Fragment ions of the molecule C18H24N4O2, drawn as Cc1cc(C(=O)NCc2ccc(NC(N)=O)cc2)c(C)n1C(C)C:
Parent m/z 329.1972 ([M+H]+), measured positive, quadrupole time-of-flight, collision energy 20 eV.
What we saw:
big peaks (> 30 %)	106.0653 [C7H8N+] / 138.1282 [C9H16N+] / 149.0715 [C8H9N2O+] / 164.1075 [C10H14NO+] / 181.1342 [C10H17N2O+]
mid-size peaks (5–30 %)	193.1342 [C11H17N2O+] / 329.1974 [C18H25N4O2+]
Ion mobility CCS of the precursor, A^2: 188.9
